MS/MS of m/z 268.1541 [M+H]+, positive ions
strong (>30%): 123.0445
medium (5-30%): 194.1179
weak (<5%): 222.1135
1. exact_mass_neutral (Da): 267.1471
2. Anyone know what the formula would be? C14H21NO4
3. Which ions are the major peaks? 222.1135 C12H16NO3+, 194.1179 C11H16NO2+, 123.0445 C7H7O2+
4. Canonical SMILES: CCOC(=O)C(C)(C)N(C)C(=O)c1cc(C)oc1C
5. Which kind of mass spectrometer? Bruker timsTOF Pro 2
6. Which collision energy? 20 eV
7. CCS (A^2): 159.9
